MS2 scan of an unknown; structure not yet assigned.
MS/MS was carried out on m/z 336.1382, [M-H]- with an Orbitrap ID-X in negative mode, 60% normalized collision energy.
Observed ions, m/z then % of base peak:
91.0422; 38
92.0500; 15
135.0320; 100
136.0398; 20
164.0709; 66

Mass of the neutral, [M-H]- basis: 336.1382 + 1.0073 = 337.1455 Da
Taking C16H23N3O3S from the 23 candidates at 5 ppm (-1.6 ppm error, RDBE 7).
Product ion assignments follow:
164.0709 C9H10NO2-, loss of C7H12N2OS
136.0398 C7H6NO2-, loss of C9H16N2OS
135.0320 C7H5NO2-, loss of C9H17N2OS
92.0500 C6H6N-, loss of C10H16N2O3S
91.0422 C6H5N-, loss of C10H17N2O3S
Cleavage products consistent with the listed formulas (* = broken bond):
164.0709 *Nc1ccc(C(=O)OCC)cc1
136.0398 *Nc1ccc(C(=O)O*)cc1
135.0320 *Nc1ccc(C(=O)O*)cc1
92.0500 *Nc1ccc(*)cc1
Identification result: ethyl 4-({[2-(morpholin-4-yl)ethyl]carbamothioyl}amino)benzoate (C16H23N3O3S) with SMILES CCOC(=O)c1ccc(NC(=S)NCCN2CCOCC2)cc1.
